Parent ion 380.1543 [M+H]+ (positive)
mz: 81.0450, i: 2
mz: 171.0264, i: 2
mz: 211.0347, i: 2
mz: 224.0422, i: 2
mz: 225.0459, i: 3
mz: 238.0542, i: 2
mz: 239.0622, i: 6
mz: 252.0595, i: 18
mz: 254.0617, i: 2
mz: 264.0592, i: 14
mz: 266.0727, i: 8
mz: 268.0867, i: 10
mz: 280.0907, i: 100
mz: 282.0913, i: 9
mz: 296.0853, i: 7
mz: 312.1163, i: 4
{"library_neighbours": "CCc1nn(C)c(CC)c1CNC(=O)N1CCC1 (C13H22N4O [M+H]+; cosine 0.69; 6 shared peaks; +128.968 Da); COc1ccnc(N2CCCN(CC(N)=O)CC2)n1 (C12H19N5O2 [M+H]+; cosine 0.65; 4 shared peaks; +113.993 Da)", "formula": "C20H21N5OS", "groups": "methoxy; benzene ring; thiophene; pyrazole; pyrimidine", "smiles": "COCc1nc(N(C)CCn2cccn2)c2c(-c3ccccc3)csc2n1", "instrument": "Bruker timsTOF Pro 2", "collision_energy": "60 eV", "ccs": "183.6"}
